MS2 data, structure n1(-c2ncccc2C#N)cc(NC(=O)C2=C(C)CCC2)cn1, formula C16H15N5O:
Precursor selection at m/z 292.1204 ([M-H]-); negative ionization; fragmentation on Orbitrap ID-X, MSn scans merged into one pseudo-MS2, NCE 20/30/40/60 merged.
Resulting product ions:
292.120; 1.00 C16H14N5O- / 265.109; 0.32 C15H13N4O- / 184.062; 0.26 C9H6N5- / 157.052; 0.24 C8H5N4- / 156.044; 0.11 C8H4N4- / 118.041; 0.06 C6H4N3-
